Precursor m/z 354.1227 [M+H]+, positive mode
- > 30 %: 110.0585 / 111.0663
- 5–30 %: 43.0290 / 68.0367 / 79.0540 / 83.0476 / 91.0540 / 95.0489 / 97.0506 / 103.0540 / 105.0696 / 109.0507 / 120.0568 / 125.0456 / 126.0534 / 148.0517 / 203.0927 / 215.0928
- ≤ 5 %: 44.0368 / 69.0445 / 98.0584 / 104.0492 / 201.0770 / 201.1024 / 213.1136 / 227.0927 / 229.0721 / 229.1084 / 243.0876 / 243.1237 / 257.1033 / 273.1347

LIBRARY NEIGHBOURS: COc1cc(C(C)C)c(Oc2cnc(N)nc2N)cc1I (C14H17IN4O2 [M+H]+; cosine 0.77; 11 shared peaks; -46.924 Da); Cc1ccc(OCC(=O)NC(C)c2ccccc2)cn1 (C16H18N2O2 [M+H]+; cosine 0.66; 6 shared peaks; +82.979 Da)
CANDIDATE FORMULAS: C14H19N5O4S (-1.0 ppm), C10H23F3N3O3PS (+1.2 ppm), C9H22F2N3O7P (-2.6 ppm), C13H23NO8S (+2.8 ppm); 41 CHNOPSFCl formulas within 5 ppm
FORMULA: C14H19N5O4S
FRAGMENTS: 125.0456 C4H5N4O+, 111.0663 C4H7N4+, 110.0585 C4H6N4+, 97.0506 C3H5N4+, 91.0540 C7H7+
DIAGNOSTIC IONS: 91.0540 = benzyl/tropylium
GROUPS: methoxy, sulfonamide, benzene ring, pyrimidine
NAME: Gefapixant
SMILES: COc1cc(C(C)C)c(Oc2cnc(N)nc2N)cc1S(N)(=O)=O
INSTRUMENT: Orbitrap ID-X
COLLISION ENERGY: NCE 60%
